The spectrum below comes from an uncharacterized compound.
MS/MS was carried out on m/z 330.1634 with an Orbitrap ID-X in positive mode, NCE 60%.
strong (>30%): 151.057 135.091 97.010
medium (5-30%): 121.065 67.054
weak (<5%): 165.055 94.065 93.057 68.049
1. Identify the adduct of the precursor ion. [M+H]+
2. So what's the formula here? C18H23N3OS
3. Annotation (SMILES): Cn1nc(CNC(=O)C2(c3cccs3)CCCC2)cc1C1CC1
